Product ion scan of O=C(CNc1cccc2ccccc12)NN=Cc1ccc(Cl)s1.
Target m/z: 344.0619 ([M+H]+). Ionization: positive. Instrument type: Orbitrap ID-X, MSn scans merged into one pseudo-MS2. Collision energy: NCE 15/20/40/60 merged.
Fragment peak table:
strong (>30%): 184.0756 [C12H10NO+] 156.0806 [C11H10N+] 129.0697 [C10H9+]
medium (5-30%): 128.0619 [C10H8+] 160.9933 [C5H6ClN2S+] 155.0602 155.0490 181.0760 [C12H9N2+] 145.0647 344.0614 [C17H15ClN3OS+] 143.9668 [C5H3ClNS+] 143.0728 [C10H9N+] 154.0650 [C11H8N+] 43.0291 [CH3N2+] 326.0517 [C17H13ClN3S+] 72.9838
